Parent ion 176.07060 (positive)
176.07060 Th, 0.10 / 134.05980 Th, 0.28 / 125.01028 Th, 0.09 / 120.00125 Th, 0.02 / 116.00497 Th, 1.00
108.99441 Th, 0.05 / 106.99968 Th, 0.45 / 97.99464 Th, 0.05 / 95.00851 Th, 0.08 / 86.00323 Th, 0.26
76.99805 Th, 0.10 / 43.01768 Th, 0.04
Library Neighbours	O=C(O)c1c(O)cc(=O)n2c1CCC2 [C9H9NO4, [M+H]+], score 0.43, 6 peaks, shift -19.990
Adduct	[M+H-H2O]+
Neutral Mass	193.0739
Formula	C10H11NO3
Neutral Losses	C2H2O (ketene) to 134.05980
Rdbe	6
Smiles	CC(=O)N(C)c1ccccc1C(=O)O
Name	2-[acetyl(methyl)amino]benzoic acid
Instrument	Orbitrap ID-X
Collision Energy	NCE 30
